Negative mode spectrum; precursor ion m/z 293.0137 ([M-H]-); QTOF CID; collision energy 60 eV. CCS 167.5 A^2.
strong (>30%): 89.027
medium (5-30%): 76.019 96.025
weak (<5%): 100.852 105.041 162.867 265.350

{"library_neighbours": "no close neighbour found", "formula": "C13H8ClFN2O3", "precursor_ion": "C13H7ClFN2O3-", "fragments": "96.025 C5H3FN-, 89.027 C6H3N-, 76.019 C5H2N-", "groups": "carboxylic acid; amide; benzene ring; pyridine; aryl fluoride; aryl chloride", "smiles": "O=C(O)c1cc(Cl)cc(NC(=O)c2cncc(F)c2)c1"}
